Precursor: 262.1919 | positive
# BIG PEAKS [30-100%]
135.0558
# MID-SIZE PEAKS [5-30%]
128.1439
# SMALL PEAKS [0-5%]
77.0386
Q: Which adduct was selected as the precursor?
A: [M+H]+
Q: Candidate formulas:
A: C15H23N3O (+2.0 ppm), C12H24FN3O2 (-2.4 ppm), C14H28ClNO (-5.0 ppm), C8H20FN9 (+7.9 ppm); 5 CHNOPSFCl formulas within 10 ppm
Q: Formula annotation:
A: C15H23N3O
Q: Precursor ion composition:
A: C15H24N3O+
Q: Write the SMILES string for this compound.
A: CCC1CCCN(C(=O)c2n[nH]c3c2CCC3)CC1
Q: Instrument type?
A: Bruker timsTOF Pro 2
Q: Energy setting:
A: 40 eV
Q: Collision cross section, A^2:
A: 162.1
